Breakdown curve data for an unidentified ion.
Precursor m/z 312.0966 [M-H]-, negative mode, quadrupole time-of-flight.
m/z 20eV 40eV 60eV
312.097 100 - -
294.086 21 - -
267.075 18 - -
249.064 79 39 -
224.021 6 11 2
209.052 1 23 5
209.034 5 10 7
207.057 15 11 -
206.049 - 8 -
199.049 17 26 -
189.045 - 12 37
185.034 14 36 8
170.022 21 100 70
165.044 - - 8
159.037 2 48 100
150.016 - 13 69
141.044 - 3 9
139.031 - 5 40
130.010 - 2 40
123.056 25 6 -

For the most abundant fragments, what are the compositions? 294.086 C14H11F3N3O-; 267.075 C13H10F3N2O-; 249.064 C13H8F3N2-; 224.021 C10H3F3N2O-; 207.057 C13H7N2O-; 199.049 C9H6F3N2-; 189.045 C13H5N2-; 185.034 C8H4F3N2-
Provide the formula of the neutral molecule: C14H14F3N3O2
Which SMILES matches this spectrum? c1cc(C(F)(F)F)c(N2CCCC(O)(C(N)=O)C2)cc1C#N
